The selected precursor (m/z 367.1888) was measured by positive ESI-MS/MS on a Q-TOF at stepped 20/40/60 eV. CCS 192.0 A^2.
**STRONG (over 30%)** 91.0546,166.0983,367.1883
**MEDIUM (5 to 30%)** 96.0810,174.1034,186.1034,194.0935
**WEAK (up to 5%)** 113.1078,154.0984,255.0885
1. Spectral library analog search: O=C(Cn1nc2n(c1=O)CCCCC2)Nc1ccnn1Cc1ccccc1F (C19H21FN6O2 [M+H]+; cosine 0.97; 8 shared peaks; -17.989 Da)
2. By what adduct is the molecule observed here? [M+H]+
3. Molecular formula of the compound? C19H22N6O2
4. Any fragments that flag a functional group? 91.0546 = benzyl/tropylium
5. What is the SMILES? O=C(Cn1nc2n(c1=O)CCCCC2)Nc1ccnn1Cc1ccccc1
